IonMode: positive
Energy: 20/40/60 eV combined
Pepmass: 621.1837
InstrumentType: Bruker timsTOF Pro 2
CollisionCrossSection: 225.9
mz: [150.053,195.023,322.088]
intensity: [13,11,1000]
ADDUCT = [2M+Na]+
FORMULA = C14H15F2NO4
SMILES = O=C(O)CC1COCCN1C(=O)Cc1c(F)cccc1F
NAME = 2-{4-[2-(2,6-difluorophenyl)acetyl]morpholin-3-yl}acetic acid
